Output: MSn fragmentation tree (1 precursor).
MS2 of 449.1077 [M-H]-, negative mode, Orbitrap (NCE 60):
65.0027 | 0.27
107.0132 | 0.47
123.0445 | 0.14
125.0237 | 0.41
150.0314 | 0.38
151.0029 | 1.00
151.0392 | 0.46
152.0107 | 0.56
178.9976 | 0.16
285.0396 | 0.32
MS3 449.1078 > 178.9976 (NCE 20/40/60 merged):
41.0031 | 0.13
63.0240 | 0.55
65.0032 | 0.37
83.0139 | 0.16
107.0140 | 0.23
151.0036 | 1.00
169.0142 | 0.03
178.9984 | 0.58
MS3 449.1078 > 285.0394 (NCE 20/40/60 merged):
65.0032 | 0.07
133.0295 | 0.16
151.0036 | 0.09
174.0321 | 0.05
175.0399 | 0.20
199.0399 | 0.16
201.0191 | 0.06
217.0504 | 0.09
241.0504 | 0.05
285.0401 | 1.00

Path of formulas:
C21H21O11- -(C13H18O6)-> C8H3O5-
C21H21O11- -(C6H12O5)-> C15H9O6-
Provide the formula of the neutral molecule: C21H22O11
Q: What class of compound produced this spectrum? Phenylpropanoids and polyketides > Flavonoids > Flavonoid glycosides
Top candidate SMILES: O1C(C)C(O)C(O)C(O)C1OC1C(=O)c2c(O)cc(O)cc2OC1c1ccc(O)c(O)c1
Reported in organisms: Smilax glabra, Vitis vinifera and others
